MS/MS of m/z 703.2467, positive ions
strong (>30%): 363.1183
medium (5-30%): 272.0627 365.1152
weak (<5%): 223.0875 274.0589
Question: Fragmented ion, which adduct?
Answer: [2M+Na]+
Question: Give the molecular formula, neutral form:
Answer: C16H24N2O2S2
Question: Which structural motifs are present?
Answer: urea, thioether, benzene ring
Question: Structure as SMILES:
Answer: CC1(C)CN(C(=O)NCCS(=O)Cc2ccccc2)CCS1
Question: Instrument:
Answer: Bruker timsTOF Pro 2
Question: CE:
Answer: 40 eV
Question: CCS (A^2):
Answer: 263.6
